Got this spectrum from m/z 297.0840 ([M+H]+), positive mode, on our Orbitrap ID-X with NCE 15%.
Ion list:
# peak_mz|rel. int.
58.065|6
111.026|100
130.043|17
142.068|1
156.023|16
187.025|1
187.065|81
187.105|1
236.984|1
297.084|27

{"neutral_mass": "296.0766", "precursor_ion": "C12H17N4OS2+", "formula": "C12H16N4OS2", "rdbe": "7", "name": "3-(5-ethyl-1,3,4-thiadiazol-2-yl)-1-methyl-1-[1-(thiophen-2-yl)ethyl]urea", "smiles": "CCc1nnc(NC(=O)N(C)C(C)c2cccs2)s1"}
